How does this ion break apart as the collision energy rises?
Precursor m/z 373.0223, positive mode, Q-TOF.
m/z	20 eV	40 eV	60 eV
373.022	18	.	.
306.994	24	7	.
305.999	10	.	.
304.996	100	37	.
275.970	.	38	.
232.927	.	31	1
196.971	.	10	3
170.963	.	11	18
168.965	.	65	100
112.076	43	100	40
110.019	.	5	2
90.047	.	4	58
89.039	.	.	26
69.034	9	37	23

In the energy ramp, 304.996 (C10H14BrN2O2S+) starts as the base peak and 168.965 (C7H6Br+) ends as it.
ADDUCT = [M+H]+
FRAGMENTS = 304.996 C10H14BrN2O2S+; 275.970 C9H11BrNO2S+; 232.927 C7H6BrO2S+; 168.965 C7H6Br+; 112.076 C6H10NO+; 90.047 C7H6+; 89.039 C7H5+; 69.034 C4H5O+
FORMULA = C14H17BrN2O3S
SMILES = Cc1cc(Br)ccc1S(=O)(=O)N1CCN(C(=O)C2CC2)C1
